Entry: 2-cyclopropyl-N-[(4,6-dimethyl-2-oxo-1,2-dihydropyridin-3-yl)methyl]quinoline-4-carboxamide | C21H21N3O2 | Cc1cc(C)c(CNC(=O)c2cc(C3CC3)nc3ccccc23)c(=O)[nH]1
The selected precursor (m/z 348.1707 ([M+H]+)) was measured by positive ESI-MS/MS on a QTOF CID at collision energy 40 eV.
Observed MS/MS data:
strong (>30%): 136.076 [C8H10NO+] 213.103 [C13H13N2O+]
medium (5-30%): 108.081 [C7H10N+] 169.089 [C12H11N+] 170.097 [C12H12N+]
weak (<5%): 93.057 [C6H7N+] 124.076 [C7H10NO+] 132.044 [C8H6NO+] 151.088 [C8H11N2O+] 168.082 [C12H10N+] 185.072 [C11H9N2O+] 185.108 [C12H13N2+] 225.102 [C14H13N2O+]
Ion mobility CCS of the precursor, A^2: 188.8
